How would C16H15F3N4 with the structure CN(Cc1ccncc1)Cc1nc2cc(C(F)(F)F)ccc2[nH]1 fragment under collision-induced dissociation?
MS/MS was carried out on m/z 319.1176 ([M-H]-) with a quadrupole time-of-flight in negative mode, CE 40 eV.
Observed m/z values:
mz,intensity,formula
199.0486,100,C9H6F3N2-
198.0414,71,C9H5F3N2-
179.0431,16,C9H5F2N2-
159.0367,16,C9H4FN2-
226.0606,3,C10H7F3N3-
178.0347,2,C9H4F2N2-
CCS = 173.2
